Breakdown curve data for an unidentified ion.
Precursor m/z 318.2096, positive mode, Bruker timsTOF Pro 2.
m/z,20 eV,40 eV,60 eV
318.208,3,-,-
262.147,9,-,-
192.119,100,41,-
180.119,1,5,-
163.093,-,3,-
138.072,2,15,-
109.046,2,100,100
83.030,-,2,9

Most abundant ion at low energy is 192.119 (C12H15FN+); at high energy it is 109.046 (C7H6F+).
1. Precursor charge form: [M+H]+
2. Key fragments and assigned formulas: 192.119 C12H15FN+, 138.072 C8H9FN+, 109.046 C7H6F+
3. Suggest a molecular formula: C17H24FN5
4. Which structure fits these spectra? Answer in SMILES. CC(C)(C)n1nnnc1CN(Cc1cccc(F)c1)C1CCC1
5. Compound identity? N-[(1-tert-butyl-1H-1,2,3,4-tetrazol-5-yl)methyl]-N-[(3-fluorophenyl)methyl]cyclobutanamine
